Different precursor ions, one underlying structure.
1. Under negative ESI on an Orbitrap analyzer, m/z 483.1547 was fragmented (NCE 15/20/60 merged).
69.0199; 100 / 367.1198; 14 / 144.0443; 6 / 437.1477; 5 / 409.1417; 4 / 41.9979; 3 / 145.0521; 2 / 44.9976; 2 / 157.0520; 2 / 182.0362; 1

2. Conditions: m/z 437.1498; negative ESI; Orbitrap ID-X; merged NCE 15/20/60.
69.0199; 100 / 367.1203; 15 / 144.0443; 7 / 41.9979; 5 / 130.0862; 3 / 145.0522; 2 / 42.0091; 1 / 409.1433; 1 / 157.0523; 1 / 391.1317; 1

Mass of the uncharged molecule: 438.1565 from 483.1547 as [M+HCOO]-, 438.1571 from 437.1498 as [M-H]-.
Formula	C22H23ClN6O2
Fragments	from the [M-H]- precursor, 41.9979 CNO-
Smiles	COc1ccc2[nH]cc(CCNC(=O)CC(Cn3cnnn3)c3ccc(Cl)cc3)c2c1
Name	3-(4-chlorophenyl)-N-[2-(5-methoxy-1H-indol-3-yl)ethyl]-4-(1H-tetrazol-1-yl)butanamide
